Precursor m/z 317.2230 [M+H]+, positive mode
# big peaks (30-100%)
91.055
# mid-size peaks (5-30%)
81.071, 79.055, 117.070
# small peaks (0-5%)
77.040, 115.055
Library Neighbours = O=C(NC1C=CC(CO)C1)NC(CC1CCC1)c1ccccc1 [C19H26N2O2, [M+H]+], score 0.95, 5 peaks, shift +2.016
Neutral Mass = 316.2151
Candidate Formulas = C12H28N8S (-0.1 ppm), C16H29FN2O3 (-1.6 ppm), C19H28N2O2 (+2.0 ppm), C16H32N2O2S (-8.6 ppm), C17H27F3N2 (+9.8 ppm); 12 CHNOPSFCl formulas within 10 ppm
Formula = C19H28N2O2
Fragments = 91.055 C7H7+; 81.071 C6H9+; 79.055 C6H7+
Smiles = O=C(NC1CCC(O)CC1)NC1CCC(Cc2ccccc2)C1
Instrument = Bruker timsTOF Pro 2
Collision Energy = 60 eV
Ccs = 181.2
